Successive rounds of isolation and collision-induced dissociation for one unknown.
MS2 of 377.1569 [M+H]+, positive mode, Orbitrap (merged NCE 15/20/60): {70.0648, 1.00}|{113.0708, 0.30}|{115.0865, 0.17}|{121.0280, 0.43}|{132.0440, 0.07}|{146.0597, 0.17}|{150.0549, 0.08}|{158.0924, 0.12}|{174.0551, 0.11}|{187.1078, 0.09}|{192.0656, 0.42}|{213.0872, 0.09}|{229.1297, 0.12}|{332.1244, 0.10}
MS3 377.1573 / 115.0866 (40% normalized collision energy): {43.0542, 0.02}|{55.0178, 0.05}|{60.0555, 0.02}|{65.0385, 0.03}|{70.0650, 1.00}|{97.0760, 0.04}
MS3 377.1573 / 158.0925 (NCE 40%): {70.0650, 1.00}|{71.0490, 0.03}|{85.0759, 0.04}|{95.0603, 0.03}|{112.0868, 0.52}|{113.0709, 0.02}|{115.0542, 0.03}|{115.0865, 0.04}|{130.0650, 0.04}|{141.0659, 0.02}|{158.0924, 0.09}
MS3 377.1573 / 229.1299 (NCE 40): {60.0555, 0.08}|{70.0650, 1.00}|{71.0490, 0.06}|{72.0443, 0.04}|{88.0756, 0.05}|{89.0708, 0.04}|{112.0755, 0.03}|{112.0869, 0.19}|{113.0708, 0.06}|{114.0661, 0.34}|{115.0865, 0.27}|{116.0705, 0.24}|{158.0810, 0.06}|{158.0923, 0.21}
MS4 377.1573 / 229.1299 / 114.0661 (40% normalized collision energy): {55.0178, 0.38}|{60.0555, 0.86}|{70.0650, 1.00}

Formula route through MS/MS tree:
C16H21N6O5+, minus C11H10N4O4 gives C5H11N2O+
C16H21N6O5+, minus C10H9N3O3 gives C6H12N3O2+
Q: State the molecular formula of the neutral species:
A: C16H20N6O5
Q: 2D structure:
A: C(CCNC(N)=O)C(NC(=O)CCn1nnc2ccccc2c1=O)C(=O)O
